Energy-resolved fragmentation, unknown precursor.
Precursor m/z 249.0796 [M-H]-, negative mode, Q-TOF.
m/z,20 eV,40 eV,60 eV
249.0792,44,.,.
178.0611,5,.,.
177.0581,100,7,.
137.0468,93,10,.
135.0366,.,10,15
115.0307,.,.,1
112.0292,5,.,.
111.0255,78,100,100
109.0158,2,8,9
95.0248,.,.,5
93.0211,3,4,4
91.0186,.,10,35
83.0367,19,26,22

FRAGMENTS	137.0468 C5H5N4O-, 111.0255 C6H4FO-, 91.0186 C6H3O-, 83.0367 C2H3N4-
FORMULA	C11H11FN4O2
SMILES	c1ccc(OC(C)C(=O)Nc2nnc[nH]2)cc1F
